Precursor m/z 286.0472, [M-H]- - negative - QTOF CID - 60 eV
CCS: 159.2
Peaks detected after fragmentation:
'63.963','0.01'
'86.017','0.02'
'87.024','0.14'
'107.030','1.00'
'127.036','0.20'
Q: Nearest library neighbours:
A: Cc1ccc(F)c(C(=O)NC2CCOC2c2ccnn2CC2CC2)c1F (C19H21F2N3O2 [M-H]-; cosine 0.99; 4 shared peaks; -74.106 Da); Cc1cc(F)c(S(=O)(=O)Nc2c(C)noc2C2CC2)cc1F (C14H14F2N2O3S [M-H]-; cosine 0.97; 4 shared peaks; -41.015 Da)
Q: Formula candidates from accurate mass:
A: C9H5F4N7 (+0.8 ppm), C11H11F2N3O2S (+1.6 ppm), C13H18ClNS2 (-8.5 ppm); 40 CHNOPSFCl formulas within 10 ppm
Q: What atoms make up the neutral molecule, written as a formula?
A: C11H11F2N3O2S
Q: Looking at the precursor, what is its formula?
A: C11H10F2N3O2S-
Q: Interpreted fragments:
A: 127.036 C7H5F2-; 107.030 C7H4F-; 87.024 C7H3-
Q: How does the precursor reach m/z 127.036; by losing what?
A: C4H5N3O2S
Q: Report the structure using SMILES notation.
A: c1(C)n[nH]cc1NS(=O)(=O)c1cc(F)c(C)cc1F
Q: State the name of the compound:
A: 2,5-difluoro-4-methyl-N-(3-methyl-1H-pyrazol-4-yl)benzene-1-sulfonamide
